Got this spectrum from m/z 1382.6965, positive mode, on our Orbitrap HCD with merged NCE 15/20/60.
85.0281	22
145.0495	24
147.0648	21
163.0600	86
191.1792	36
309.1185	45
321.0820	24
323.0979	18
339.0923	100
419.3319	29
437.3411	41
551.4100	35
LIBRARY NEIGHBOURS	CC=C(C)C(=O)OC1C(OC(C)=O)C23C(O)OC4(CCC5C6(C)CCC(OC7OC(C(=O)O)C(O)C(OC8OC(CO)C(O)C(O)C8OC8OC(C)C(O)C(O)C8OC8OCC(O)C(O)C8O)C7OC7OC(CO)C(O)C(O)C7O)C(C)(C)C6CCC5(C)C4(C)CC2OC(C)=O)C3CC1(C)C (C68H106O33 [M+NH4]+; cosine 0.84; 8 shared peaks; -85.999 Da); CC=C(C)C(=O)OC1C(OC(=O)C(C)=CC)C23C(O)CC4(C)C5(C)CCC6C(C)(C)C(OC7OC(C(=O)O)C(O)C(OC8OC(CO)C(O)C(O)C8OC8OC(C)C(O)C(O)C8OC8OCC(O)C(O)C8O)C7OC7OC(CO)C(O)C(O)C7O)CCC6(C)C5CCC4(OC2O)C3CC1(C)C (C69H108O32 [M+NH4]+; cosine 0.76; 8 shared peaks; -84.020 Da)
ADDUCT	[M+NH4]+
FORMULA	C65H104O30
FRAGMENTS	551.4100 C36H55O4+, 309.1185 C12H21O9+, 163.0600 C6H11O5+, 145.0495 C6H9O4+, 85.0281 C4H5O2+
CLASS	Prenol lipids / Terpene glycosides
SMILES	CCCC=CC(=O)OC1CC(C)(C)CC2C13C(O)CC1(C)C4(C)CCC5C(C)(C)C(OC6OC(C(=O)O)C(O)C(OC7OC(CO)C(O)C(O)C7OC7OC(C)C(O)C(O)C7OC7OCC(O)(CO)C7O)C6OC6OC(CO)C(O)C(O)C6O)CCC5(C)C4CCC21OC3O
